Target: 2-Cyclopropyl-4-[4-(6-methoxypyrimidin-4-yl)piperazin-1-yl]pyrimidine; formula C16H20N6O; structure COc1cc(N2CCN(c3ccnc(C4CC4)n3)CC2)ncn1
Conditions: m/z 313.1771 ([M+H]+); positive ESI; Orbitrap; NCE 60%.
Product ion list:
#MZ	Rel. Int. %
42.0336	4
44.0493	3
68.0491	6
69.0444	4
70.0284	3
70.0648	7
94.0648	5
95.0600	8
96.0440	13
109.0757	46
111.0549	17
119.0600	8
133.0631	6
135.0915	8
137.0706	97
152.0815	10
162.1025	29
178.0975	100
188.1183	7
